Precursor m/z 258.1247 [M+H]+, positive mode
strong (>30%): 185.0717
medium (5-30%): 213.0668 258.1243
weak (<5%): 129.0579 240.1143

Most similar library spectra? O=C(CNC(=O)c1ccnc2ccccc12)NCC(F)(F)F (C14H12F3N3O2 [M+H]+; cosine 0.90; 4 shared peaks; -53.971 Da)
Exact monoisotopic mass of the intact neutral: 257.1164
Molecular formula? C14H15N3O2
Formula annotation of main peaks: 213.0668 C12H9N2O2+; 185.0717 C11H9N2O+
Compound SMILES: CCNC(=O)CNC(=O)c1ccnc2ccccc12
MS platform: Bruker timsTOF Pro 2
Which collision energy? 20 eV
CCS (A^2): 164.0
